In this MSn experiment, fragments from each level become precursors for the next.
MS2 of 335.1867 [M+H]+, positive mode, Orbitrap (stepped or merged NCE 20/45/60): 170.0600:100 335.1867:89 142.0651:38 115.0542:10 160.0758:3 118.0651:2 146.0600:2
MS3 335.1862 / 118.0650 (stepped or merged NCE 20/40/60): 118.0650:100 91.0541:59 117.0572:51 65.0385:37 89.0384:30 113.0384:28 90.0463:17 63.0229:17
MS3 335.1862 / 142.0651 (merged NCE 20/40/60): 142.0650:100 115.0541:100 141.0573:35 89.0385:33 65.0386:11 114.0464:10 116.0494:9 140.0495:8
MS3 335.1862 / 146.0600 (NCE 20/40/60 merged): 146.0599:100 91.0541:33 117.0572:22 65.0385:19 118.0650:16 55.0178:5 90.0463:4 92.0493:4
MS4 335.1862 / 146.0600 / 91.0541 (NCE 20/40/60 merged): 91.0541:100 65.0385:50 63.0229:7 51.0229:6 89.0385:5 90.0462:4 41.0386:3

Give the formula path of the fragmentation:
C20H23N4O+, minus C12H15N3O gives C8H8N+
C20H23N4O+, minus C10H15N3O gives C10H8N+
C20H23N4O+, minus C11H15N3 gives C9H8NO+, minus C2HNO gives C7H7+
Q: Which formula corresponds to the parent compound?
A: C20H22N4O
Q: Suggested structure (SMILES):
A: Cn1cncc1C1CCN(C(=O)c2ccc(-n3cccc3)cc2)CC1
